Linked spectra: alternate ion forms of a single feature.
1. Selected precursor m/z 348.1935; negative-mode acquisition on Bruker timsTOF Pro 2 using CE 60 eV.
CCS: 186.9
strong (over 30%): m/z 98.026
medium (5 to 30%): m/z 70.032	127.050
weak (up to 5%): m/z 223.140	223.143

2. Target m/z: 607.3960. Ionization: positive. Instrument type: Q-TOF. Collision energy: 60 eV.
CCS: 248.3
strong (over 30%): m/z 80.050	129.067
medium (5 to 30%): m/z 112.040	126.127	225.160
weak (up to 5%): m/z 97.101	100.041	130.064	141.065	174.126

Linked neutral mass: 303.1953 from 348.1935 as [M+HCOO]-; 303.1944 from 607.3960 as [2M+H]+
Formula:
C17H25N3O2
Major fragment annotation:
from the [M+HCOO]- precursor, 127.050 C5H7N2O2-, 98.026 C4H4NO2-, 70.032 C3H4NO-
SMILES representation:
O=C(NCc1ccc[nH]1)C1CC(=O)N(C2CCCCCC2)C1
